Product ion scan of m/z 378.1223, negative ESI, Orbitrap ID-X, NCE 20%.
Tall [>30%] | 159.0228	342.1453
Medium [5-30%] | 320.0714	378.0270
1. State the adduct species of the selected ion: [M+Cl]-
2. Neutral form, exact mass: 343.1532
3. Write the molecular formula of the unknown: C18H21N3O4
4. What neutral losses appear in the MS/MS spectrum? ClH (hydrogen chloride) to 342.1453
5. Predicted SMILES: O=C(CN1C(=O)NC2(CCCC2)C1=O)NC1c2ccccc2CC1O
